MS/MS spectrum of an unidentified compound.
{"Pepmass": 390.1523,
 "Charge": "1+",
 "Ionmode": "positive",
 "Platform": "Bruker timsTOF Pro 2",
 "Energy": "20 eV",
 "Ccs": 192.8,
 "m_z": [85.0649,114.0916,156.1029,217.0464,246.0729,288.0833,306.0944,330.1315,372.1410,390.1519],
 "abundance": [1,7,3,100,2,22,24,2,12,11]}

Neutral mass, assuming [M+H]+: 390.1523 - 1.0073 = 389.1450 Da.
Of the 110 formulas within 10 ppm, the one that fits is C21H21F2NO4 (+3.0 ppm, RDBE 11).
Fragment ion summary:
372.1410 C21H20F2NO3+, loss of water (H2O)
306.0944 C16H14F2NO3+, loss of C5H8O
288.0833 C16H12F2NO2+, loss of C5H10O2
217.0464 C13H7F2O+, loss of C8H15NO3
114.0916 C6H12NO+, loss of C15H10F2O3
Possible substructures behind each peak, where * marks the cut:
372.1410 *C(=O)CCN(C(=O)c1ccc(-c2ccc(F)cc2)cc1F)C1CCOCC1
306.0944 *N(CCC(=O)O)C(=O)c1ccc(-c2ccc(F)cc2)cc1F
288.0833 *C(=O)CCN(*)C(=O)c1ccc(-c2ccc(F)cc2)cc1F
217.0464 *C(=O)c1ccc(-c2ccc(F)cc2)cc1F
Here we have 3-(1-{3,4'-difluoro-[1,1'-biphenyl]-4-yl}-N-(oxan-4-yl)formamido)propanoic acid, C21H21F2NO4, whose SMILES is O=C(O)CCN(C(=O)c1ccc(-c2ccc(F)cc2)cc1F)C1CCOCC1.
